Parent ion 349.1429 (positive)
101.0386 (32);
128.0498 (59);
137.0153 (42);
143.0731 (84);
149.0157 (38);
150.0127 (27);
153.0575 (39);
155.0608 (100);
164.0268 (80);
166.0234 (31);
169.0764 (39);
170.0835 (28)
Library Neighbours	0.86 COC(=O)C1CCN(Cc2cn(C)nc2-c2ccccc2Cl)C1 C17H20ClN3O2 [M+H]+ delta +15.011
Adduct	[M+H]+
Formula	C17H21ClN4O2
Smiles	CC1CN(Cc2cn(C)nc2-c2ccccc2Cl)CC(C(N)=O)O1
Name	(6R)-4-{[3-(2-chlorophenyl)-1-methyl-1H-pyrazol-4-yl]methyl}-6-methylmorpholine-2-carboxamide
Instrument	Bruker timsTOF Pro 2
Collision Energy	60 eV
Ccs	177.3
